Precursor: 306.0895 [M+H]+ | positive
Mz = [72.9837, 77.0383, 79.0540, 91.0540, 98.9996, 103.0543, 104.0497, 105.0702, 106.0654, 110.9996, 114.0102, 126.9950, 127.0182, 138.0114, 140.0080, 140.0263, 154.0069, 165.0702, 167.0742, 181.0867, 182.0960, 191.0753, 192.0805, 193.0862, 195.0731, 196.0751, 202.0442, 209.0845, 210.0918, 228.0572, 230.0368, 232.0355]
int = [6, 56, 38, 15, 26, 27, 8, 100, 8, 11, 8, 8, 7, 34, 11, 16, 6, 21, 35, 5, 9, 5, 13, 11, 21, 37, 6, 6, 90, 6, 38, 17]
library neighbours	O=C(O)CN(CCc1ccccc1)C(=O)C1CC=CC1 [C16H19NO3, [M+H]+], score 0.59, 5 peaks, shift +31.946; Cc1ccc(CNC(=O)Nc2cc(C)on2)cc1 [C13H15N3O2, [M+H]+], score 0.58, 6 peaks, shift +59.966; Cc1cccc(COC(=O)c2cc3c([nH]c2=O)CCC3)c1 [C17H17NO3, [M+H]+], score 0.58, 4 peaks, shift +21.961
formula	C16H16ClNO3
precursor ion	C16H17ClNO3+
diagnostic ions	77.0383 = phenyl
smiles	COCC(=O)Nc1cc(Cl)ccc1Oc1cccc(C)c1
instrument	Bruker timsTOF Pro 2
collision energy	60 eV
ccs	172.0
